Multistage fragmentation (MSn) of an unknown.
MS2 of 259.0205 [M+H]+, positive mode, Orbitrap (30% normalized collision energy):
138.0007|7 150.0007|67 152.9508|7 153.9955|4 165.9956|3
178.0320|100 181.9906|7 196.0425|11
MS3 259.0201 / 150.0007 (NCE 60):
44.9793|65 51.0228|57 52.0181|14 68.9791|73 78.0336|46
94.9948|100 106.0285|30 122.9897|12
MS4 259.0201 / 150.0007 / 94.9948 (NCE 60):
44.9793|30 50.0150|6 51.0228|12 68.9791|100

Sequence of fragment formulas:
C9H11N2O3S2+, minus C2H7NO2S gives C7H4NOS+, minus C2HNO gives C5H3S+
Molecular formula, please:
C9H10N2O3S2
Predicted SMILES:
CCOc1ccc2nc(S(N)(=O)=O)sc2c1
Which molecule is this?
ethoxzolamide
